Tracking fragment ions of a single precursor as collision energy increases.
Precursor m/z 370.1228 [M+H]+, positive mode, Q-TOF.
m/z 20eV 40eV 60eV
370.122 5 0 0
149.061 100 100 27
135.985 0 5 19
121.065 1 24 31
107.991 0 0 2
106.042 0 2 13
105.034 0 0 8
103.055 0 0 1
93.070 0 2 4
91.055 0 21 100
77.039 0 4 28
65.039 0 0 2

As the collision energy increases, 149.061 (C9H9O2+) gives way to 91.055 (C7H7+) as the dominant ion.
{"formula": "C19H19N3O3S", "smiles": "N1(C(=O)c2ccc(C)c(OC)c2)CCN(C(=O)c2sccc2C#N)CC1"}
